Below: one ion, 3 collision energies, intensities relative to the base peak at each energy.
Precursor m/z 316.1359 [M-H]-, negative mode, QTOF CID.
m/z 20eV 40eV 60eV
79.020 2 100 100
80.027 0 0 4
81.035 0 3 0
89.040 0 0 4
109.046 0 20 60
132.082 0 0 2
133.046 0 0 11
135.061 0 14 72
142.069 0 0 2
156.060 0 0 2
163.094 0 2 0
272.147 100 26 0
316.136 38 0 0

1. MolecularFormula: C18H20FNO3
2. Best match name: 2-({4-[(3-fluorophenyl)methyl]piperidin-1-yl}methyl)furan-3-carboxylic acid
3. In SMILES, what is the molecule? O=C(O)c1ccoc1CN1CCC(Cc2cccc(F)c2)CC1
